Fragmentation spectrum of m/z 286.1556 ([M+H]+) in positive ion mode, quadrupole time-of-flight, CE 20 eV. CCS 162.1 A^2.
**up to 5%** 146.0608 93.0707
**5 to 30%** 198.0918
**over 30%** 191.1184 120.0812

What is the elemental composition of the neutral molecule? C16H19N3O2. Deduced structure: c1(CNC(=O)NCC)ccc(Cn2ccccc2=O)cc1.
